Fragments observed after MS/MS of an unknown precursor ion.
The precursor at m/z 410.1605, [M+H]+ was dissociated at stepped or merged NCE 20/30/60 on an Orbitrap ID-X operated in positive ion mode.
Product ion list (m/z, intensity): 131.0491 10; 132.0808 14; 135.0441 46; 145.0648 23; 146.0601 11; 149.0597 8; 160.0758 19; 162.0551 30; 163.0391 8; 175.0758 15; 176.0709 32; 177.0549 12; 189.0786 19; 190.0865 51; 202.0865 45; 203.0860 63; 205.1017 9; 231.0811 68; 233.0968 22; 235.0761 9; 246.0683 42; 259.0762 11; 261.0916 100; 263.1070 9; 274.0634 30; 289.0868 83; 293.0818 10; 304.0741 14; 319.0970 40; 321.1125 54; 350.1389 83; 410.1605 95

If [M+H]+ is correct, the neutral compound is 410.1605 - 1.0073 = 409.1532 Da.
Within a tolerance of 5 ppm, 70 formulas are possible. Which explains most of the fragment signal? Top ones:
C16H23N7O4S 0.0 ppm, 94%
C14H25FN5O6P +1.4 ppm, 87%
C24H19N5O2 -1.6 ppm, 87%
C23H23NO6 +1.7 ppm, 100%
C13H21F2N7O6 +2.7 ppm, 95%
Fragment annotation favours C23H23NO6, with a +1.7 ppm error and RDBE of 13.
Product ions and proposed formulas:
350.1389 C21H20NO4+, loss of acetic acid (C2H4O2)
321.1125 C20H17O4+, loss of C3H7NO2
289.0868 C19H13O3+, loss of C4H11NO3
261.0916 C18H13O2+, loss of C5H11NO4
202.0865 C12H12NO2+, loss of C11H12O4
190.0865 C11H12NO2+, loss of C12H12O4
135.0441 C8H7O2+, loss of C15H17NO4; methylenedioxybenzyl or methoxybenzoyl
Q: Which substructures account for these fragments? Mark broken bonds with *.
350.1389 *C1Cc2cc3c(cc2C2N(C)Cc4c(ccc5c4OCO5)C12C)OCO3
202.0865 *C1N(C)Cc2c(ccc3c2OCO3)C1(*)C
Pathway, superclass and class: Alkaloids / Tyrosine alkaloids / Isoquinoline alkaloids
Verdict: Acetylcorynoline, formula C23H23NO6, SMILES c12cc3c(cc1CC(OC(C)=O)C1(C)c4ccc5c(c4CN(C)C21)OCO5)OCO3.
